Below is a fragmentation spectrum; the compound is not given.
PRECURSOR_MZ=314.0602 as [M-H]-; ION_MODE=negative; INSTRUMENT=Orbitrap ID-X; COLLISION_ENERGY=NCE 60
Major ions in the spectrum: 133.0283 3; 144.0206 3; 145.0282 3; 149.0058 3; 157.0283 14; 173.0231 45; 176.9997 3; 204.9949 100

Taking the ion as [M-H]-, the neutral mass is 314.0602 + 1.0073 = 315.0675 Da.
Note: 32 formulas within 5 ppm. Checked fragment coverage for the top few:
C15H13N3O3S -0.9 ppm, 100%
C10H14ClN7OS +1.8 ppm, 100%
C12H11F2N3O5 +2.5 ppm, 100%
On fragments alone C15H13N3O3S and C12H11F2N3O5 are a draw. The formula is C15H13N3O3S (-0.9 ppm, RDBE 11).
Which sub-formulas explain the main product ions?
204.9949 C8H3N3O2S-, loss of C7H9O
176.9997 C7H3N3OS-, loss of C8H9O2
173.0231 C8H3N3O2-, loss of C7H9OS
157.0283 C8H3N3O-, loss of C7H9O2S
145.0282 C7H3N3O-, loss of C8H9O2S
144.0206 C7H2N3O-, loss of C8H10O2S
Fragments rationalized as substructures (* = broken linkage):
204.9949 *C(=O)Nc1nc2ccc([S+](*)[O-])cc2[nH]1
176.9997 *Nc1nc2ccc([S+](*)[O-])cc2[nH]1
173.0231 *OC(=O)Nc1nc2ccc(*)cc2[nH]1
157.0283 *C(=O)Nc1nc2ccc(*)cc2[nH]1
This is [2-(methoxycarbonylamino)-1H-benzimidazol-5-yl]-oxido-phenylsulfanium (C15H13N3O3S): COC(=O)Nc1nc2ccc([S+]([O-])c3ccccc3)cc2[nH]1
What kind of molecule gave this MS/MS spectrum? Organoheterocyclic compounds / Benzimidazoles
